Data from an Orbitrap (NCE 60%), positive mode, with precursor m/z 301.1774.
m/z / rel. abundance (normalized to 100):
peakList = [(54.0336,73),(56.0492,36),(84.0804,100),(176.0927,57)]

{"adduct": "[M+H]+", "candidate_formulas": "C17H23F3O (+0.1 ppm), C15H20N6O (+0.9 ppm), C12H21FN6O2 (-2.9 ppm); 9 CHNOPSFCl formulas within 5 ppm", "formula": "C15H20N6O", "groups": "amide, piperidine", "smiles": "CC(=O)N1CCC(Nc2ccc3nnc(C4CC4)n3n2)CC1"}
